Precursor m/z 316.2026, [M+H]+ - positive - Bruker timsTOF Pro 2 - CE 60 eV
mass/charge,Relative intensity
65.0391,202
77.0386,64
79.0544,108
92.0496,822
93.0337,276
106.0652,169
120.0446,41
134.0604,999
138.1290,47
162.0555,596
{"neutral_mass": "315.1947", "precursor_ion": "C18H26N3O2+", "fragments": "162.0555 C9H8NO2+; 134.0604 C8H8NO+; 106.0652 C7H8N+; 93.0337 C6H5O+; 92.0496 C6H6N+; 79.0544 C6H7+; 77.0386 C6H5+; 65.0391 C5H5+", "formula": "C18H25N3O2", "rdbe": "8", "groups": "amide; secondary amine; benzene ring; piperidine", "smiles": "CC(=O)Nc1cccc(C(=O)N2CCC3(CCNCC3)CC2)c1", "name": "N-(3-{3,9-diazaspiro[5.5]undecane-3-carbonyl}phenyl)acetamide"}
